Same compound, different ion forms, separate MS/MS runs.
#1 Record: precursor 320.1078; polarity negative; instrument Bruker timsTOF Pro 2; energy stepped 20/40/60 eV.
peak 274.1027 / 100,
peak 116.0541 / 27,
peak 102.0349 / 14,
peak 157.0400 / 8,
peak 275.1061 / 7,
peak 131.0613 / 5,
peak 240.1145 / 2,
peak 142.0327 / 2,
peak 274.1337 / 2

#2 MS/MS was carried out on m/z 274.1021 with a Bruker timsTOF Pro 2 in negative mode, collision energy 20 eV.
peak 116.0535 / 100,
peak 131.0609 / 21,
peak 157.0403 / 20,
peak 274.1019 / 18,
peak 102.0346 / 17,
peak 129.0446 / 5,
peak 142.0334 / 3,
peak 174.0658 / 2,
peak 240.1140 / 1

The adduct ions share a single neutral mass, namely 275.1096 from 320.1078 as [M+HCOO]-, 275.1094 from 274.1021 as [M-H]-.
{"formula": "C14H17N3OS", "fragments": "from the [M-H]- precursor, 157.0403 C9H5N2O-, 131.0609 C8H7N2-, 129.0446 C8H5N2-, 116.0535 C5H10NS-, 102.0346 C7H4N-", "smiles": "N#Cc1cccc(CNC(=O)NC2CCCSC2)c1"}
